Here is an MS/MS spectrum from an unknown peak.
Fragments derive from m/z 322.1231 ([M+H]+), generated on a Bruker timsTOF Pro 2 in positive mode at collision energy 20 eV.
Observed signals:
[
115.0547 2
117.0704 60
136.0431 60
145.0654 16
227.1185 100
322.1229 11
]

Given [M+H]+, one obtains M = 322.1231 - 1.0073 = 321.1158 Da.
Mass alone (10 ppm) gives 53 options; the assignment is C15H19N3O3S, error +3.5 ppm, RDBE 8.
Assign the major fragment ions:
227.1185 C14H15N2O+, loss of CH5NO2S
136.0431 C4H10NO2S+, loss of C11H10N2O
117.0704 C9H9+, loss of C6H11N3O3S
This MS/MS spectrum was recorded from c1ccccc1C1(c2nc(C(C)(C)NS(C)(=O)=O)no2)CC1, which has the formula C15H19N3O3S.
